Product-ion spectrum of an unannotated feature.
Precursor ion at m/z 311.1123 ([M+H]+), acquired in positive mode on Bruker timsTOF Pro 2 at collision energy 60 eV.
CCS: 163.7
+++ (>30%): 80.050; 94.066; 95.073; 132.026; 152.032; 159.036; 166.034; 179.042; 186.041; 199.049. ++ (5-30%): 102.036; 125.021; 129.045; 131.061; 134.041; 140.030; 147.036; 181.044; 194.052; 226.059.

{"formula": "C14H13F3N4O", "smiles": "CC(C)c1nc(Cn2c(C(F)(F)F)nc3ccccc32)no1", "name": "1-{[5-(propan-2-yl)-1,2,4-oxadiazol-3-yl]methyl}-2-(trifluoromethyl)-1H-1,3-benzodiazole"}
